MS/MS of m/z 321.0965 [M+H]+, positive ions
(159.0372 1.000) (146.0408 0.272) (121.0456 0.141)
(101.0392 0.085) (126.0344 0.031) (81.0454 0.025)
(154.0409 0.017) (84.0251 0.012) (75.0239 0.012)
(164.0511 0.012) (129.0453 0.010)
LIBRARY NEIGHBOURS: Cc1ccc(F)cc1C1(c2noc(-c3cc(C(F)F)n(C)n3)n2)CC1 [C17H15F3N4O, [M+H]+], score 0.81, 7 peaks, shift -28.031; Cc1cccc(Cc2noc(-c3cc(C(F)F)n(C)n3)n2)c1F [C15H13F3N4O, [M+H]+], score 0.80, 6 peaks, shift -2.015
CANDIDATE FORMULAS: C15H11F3N4O (+2.3 ppm), C8H22FN4O2PS2 (-4.2 ppm), C11H20Cl2F2N2O2 (+7.0 ppm), C9H16ClF3N4O3 (+9.1 ppm); 75 CHNOPSFCl formulas within 10 ppm
FORMULA: C15H11F3N4O
SMILES: Cn1nc(-c2nc(C3Cc4ccc(F)cc43)no2)cc1C(F)F
INSTRUMENT: Bruker timsTOF Pro 2
COLLISION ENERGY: 40 eV
CCS: 171.2
